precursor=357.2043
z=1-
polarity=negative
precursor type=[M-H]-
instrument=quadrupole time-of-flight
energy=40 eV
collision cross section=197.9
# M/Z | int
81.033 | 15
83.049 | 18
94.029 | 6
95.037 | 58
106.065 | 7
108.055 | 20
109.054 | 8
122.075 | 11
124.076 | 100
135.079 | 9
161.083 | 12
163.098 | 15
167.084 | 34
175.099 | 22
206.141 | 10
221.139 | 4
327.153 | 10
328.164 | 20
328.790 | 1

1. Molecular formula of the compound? C18H26N6O2
2. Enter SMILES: CCCc1onc(C)c1C(=O)N1CC2(CN(C)CC2c2nnc(C)[nH]2)C1
